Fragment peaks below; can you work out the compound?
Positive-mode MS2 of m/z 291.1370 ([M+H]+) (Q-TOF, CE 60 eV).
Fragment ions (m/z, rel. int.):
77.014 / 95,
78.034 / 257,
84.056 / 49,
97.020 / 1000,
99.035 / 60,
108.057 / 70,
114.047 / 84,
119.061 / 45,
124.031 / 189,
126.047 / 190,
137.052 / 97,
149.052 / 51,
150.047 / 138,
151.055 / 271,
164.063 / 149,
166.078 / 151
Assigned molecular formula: C13H15FN6O. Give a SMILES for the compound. CC(=O)Nc1ccn(C2CCN(c3ncc(F)cn3)C2)n1.
